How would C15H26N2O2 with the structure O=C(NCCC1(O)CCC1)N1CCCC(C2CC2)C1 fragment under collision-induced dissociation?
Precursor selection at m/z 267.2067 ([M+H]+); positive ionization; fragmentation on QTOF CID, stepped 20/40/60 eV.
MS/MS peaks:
strong (>30%): 152.1073 [C9H14NO+] 249.1968 [C15H25N2O+] 110.0967 [C7H12N+]
medium (5-30%): 126.1279 [C8H16N+] 124.1122 [C8H14N+] 79.0545 [C6H7+] 81.0701 [C6H9+] 70.0654 [C4H8N+] 67.0545 [C5H7+] 181.1341 [C10H17N2O+] 267.2076 [C15H27N2O2+] 123.0806 [C8H11O+]
Collision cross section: 167.0
